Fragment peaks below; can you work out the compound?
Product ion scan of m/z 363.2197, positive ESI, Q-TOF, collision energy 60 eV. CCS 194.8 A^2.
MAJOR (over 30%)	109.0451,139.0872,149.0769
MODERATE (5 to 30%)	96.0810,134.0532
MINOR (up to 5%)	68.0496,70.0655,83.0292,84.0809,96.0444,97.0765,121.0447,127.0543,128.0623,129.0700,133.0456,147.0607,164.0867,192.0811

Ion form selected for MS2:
[M+H]+
Molecular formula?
C19H27FN4O2
Structure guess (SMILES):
N(C)C(=O)CN1CCC(NC(=O)N2CCC(c3ccc(F)cc3)C2)CC1
